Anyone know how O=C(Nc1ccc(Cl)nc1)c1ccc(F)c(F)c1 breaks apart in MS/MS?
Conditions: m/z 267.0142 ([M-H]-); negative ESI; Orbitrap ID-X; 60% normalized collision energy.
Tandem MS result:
over 30%: 113.0204 [C6H3F2-] 93.0141 [C6H2F-] | 5 to 30%: 65.9980 117.0090 [C6HN2O-] 41.9981 [CNO-] 73.0081 [C6H-]
